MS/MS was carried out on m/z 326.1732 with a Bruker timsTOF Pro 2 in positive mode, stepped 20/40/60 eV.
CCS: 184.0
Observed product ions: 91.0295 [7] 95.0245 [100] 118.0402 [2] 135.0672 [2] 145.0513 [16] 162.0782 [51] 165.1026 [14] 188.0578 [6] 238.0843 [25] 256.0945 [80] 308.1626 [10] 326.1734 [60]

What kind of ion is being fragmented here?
[M+H]+
Formula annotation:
C16H19N7O
Structural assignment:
CCC(CC)n1nccc1C(=O)Nc1ccc(-n2cncn2)cn1
